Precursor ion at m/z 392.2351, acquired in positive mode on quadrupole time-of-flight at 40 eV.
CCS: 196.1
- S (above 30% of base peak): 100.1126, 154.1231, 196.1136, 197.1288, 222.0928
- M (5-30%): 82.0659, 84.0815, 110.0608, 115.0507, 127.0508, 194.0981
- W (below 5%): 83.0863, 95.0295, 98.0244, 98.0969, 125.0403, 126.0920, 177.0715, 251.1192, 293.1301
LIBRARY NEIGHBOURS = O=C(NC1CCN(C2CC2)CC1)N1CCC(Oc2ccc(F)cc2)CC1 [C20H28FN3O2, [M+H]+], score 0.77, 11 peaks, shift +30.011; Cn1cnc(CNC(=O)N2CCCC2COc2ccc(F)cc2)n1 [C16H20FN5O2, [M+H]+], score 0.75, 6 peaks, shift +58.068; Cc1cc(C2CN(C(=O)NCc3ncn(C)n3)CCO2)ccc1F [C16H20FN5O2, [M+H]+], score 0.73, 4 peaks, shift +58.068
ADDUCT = [M+H]+
CANDIDATE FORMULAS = C16H34ClN7S (-1.7 ppm), C21H30FN3O3 (+1.8 ppm), C17H34F4NO2P (+3.8 ppm), C16H30F5N3O2 (+5.1 ppm), C18H31F6NO (-8.1 ppm); 44 CHNOPSFCl formulas within 10 ppm
FORMULA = C21H30FN3O3
FRAGMENTS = 222.0928 C12H13FNO2+; 197.1288 C10H17N2O2+; 196.1136 C11H15FNO+; 154.1231 C9H16NO+; 100.1126 C6H14N+
DIAGNOSTIC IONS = 84.0815 = tetrahydropyridinium (piperidine type)
SMILES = CC1CCCCN1C(=O)CCNC(=O)N1CCCC1COc1ccc(F)cc1
